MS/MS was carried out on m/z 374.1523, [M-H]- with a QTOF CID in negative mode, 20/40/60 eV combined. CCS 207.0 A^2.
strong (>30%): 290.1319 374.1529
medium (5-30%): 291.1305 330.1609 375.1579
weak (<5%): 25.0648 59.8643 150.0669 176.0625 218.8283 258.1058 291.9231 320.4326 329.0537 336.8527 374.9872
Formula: C19H22FN3O4. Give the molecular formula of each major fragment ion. 330.1609 C18H21FN3O2-; 290.1319 C15H17FN3O2-. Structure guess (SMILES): COC1(c2nc(C3CC3)no2)CCN(Cc2ccc(C(=O)O)cc2F)CC1.
